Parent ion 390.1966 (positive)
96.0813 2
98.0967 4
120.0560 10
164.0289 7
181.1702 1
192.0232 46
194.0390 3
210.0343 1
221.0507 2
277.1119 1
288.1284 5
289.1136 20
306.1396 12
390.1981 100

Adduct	[M+H]+
Neutral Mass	389.1885
Formula	C19H27N5O2S
Fragments	306.1396 C14H20N5OS+, 289.1136 C14H17N4OS+, 288.1284 C14H18N5S+, 192.0232 C8H6N3OS+, 164.0289 C7H6N3S+, 98.0967 C6H12N+
Groups	amide, piperidine, pyrazole, thiazole
Smiles	Cn1cc(-c2nc(C(=O)N3CCCC(CNC(=O)C(C)(C)C)C3)cs2)cn1
Instrument	Bruker timsTOF Pro 2
Collision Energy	20/40/60 eV combined
Ccs	191.9
